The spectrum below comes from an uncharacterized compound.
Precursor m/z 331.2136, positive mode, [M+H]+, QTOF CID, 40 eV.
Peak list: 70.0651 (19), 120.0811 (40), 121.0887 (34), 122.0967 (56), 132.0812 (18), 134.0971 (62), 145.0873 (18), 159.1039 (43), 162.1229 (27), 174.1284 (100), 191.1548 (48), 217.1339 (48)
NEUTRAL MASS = 330.2056
PRECURSOR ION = C18H27N4O2+
FRAGMENTS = 217.1339 C13H17N2O+, 191.1548 C12H19N2+, 174.1284 C12H16N+, 134.0971 C9H12N+, 122.0967 C8H12N+
DIAGNOSTIC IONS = 70.0651 = pyrrolinium (proline/pyrrolidine immonium)
FORMULA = C18H26N4O2
RDBE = 8
GROUPS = lactam; aniline nitrogen; urea; benzene ring
SMILES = CCC1CN(C)c2ccccc2CN1C(=O)NC1CCN(C)C1=O
